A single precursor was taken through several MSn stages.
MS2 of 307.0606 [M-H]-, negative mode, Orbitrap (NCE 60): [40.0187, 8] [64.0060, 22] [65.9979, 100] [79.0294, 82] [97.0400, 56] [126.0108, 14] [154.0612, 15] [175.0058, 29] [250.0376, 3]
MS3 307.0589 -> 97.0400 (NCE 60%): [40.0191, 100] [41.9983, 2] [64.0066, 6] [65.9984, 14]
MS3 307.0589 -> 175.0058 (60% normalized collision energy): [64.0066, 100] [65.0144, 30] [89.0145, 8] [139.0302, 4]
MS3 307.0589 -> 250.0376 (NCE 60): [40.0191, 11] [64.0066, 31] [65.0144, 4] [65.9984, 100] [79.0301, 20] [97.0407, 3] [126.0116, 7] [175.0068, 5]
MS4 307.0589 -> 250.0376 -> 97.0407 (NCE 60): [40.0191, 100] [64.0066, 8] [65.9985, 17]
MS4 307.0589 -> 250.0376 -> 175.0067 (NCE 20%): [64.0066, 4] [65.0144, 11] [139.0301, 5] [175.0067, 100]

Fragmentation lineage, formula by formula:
C13H12ClN4O3- -(C9H7ClN2O2)-> C4H5N2O-
C13H12ClN4O3- -(C2H3NO)-> C11H9ClN3O2- -(C7H4ClNO)-> C4H5N2O-
{"formula": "C13H13ClN4O3", "smiles": "Cn1c(NC(=O)Nc2cccc(Cl)c2)cc(=O)n(C)c1=O"}
